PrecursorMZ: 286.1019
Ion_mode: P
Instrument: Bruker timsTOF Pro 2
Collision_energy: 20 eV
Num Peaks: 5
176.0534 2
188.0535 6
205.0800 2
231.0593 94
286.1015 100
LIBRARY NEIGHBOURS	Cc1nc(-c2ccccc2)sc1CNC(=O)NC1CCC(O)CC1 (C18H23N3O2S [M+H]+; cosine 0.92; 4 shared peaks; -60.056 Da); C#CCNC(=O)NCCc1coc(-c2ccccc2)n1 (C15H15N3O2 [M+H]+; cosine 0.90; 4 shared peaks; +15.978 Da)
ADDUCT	[M+H]+
FORMULA	C15H15N3OS
PRECURSOR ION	C15H16N3OS+
FRAGMENTS	231.0593 C12H11N2OS+, 188.0535 C11H10NS+
RDBE	10
SMILES	C#CCNC(=O)NCc1sc(-c2ccccc2)nc1C
